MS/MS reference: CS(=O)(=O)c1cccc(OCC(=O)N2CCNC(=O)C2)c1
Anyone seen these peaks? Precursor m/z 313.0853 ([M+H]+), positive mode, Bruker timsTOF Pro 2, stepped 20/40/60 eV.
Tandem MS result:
strong (>30%): 85.0523 [C4H7NO+] 256.0641 [C11H14NO4S+] 285.0908 [C12H17N2O4S+] 313.0857 [C13H17N2O5S+]
medium (5-30%): 71.0608 [C3H7N2+] 85.0764 [C4H9N2+] 94.0414 [C6H6O+] 99.0555 [C4H7N2O+] 113.0715 [C5H9N2O+] 123.0442 185.0268 [C8H9O3S+] 258.0600
